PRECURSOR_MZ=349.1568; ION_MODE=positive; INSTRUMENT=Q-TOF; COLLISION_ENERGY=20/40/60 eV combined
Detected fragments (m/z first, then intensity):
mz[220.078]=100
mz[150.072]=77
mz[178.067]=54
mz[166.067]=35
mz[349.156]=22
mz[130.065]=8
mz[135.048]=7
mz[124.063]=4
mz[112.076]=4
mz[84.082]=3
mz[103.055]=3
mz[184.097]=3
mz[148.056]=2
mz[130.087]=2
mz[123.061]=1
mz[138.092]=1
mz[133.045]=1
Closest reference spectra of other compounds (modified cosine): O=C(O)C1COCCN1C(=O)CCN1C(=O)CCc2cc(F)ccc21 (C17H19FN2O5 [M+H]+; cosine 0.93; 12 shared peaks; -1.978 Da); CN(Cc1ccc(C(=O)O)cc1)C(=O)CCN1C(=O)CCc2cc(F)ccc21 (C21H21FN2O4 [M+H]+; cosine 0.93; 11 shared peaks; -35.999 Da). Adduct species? [M+H]+. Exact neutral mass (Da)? 348.1485. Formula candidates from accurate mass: C20H25ClO3 (+0.9 ppm), C18H21FN2O4 (+2.8 ppm), C18H21F5O (-5.0 ppm), C18H24ClF3O (+7.9 ppm); 69 CHNOPSFCl formulas within 10 ppm. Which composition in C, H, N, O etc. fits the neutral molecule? C18H21FN2O4. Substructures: carboxylic acid, amide, lactam, benzene ring, piperidine, aryl fluoride. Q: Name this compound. 1-[3-(6-fluoro-2-oxo-1,2,3,4-tetrahydroquinolin-1-yl)propanoyl]piperidine-3-carboxylic acid. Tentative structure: c12cc(F)ccc1N(CCC(=O)N1CCCC(C(=O)O)C1)C(=O)CC2.
